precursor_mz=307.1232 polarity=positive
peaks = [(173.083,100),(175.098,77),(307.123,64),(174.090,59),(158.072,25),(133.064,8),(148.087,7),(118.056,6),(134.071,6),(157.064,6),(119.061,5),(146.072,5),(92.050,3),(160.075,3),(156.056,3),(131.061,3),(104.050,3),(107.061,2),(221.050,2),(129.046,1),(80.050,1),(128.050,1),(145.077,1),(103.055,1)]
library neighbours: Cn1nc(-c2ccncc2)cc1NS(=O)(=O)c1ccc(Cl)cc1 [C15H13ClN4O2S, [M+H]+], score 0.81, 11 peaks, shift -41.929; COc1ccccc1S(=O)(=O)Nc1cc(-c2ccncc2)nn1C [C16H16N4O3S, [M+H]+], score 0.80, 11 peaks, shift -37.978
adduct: [M+H]+
formula: C14H18N4O2S
fragments: 175.098 C9H11N4+, 173.083 C9H9N4+, 158.072 C9H8N3+, 156.056 C9H6N3+, 146.072 C8H8N3+, 92.050 C6H6N+
smiles: Cn1cnnc1-c1ccccc1NS(=O)(=O)CC1CCC1
instrument: Bruker timsTOF Pro 2
collision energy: stepped 20/40/60 eV
ccs: 169.7
